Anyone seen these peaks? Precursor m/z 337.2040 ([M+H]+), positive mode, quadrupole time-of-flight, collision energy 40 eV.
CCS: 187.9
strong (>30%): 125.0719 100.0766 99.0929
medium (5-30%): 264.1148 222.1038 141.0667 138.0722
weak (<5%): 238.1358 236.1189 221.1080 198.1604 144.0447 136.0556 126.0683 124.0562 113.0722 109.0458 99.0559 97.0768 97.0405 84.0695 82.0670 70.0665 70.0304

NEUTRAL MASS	336.1962
FORMULA	C17H25FN4O2
RDBE	7
SMILES	CC(C)N(C)C(=O)N1CCN(CC(=O)Nc2ccc(F)cc2)CC1
